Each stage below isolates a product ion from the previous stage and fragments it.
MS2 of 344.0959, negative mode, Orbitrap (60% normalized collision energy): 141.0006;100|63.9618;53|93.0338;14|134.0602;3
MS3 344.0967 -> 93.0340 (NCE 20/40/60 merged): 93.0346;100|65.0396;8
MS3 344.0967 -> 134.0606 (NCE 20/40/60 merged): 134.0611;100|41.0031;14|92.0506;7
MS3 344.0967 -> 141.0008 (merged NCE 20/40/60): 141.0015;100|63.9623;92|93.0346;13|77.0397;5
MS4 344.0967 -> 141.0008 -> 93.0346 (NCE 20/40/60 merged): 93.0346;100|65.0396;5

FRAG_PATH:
C18H18NO4S- -(C10H10O3S)-> C8H8NO-
C18H18NO4S- -(C12H13NO2)-> C6H5O2S- -(OS)-> C6H5O-
ADDUCT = [M-H]-
FORMULA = C18H19NO4S
SMILES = c1ccc(NC(=O)CCCS(=O)(=O)c2ccccc2)cc1C(C)=O
